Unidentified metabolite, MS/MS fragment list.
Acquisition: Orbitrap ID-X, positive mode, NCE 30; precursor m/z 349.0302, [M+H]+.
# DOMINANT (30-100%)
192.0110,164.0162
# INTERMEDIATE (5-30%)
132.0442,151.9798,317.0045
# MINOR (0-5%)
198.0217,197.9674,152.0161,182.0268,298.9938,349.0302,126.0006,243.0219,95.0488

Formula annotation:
C15H12N2O4S2
Connectivity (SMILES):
COC(=O)c1sccc1NC(=O)CSc1nc2ccccc2o1
